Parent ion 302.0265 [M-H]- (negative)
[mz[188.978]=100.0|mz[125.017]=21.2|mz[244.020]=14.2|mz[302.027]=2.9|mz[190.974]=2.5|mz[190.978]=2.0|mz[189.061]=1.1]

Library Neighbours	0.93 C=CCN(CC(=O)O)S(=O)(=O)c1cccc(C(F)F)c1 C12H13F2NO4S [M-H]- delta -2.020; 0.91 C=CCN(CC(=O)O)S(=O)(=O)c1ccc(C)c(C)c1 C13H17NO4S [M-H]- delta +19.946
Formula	C12H14ClNO4S
Precursor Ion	C12H13ClNO4S-
Smiles	N(CC=C)(CC(=O)O)S(=O)(=O)c1cc(Cl)ccc1C
Instrument	Bruker timsTOF Pro 2
Collision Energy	stepped 20/40/60 eV
Ccs	164.0
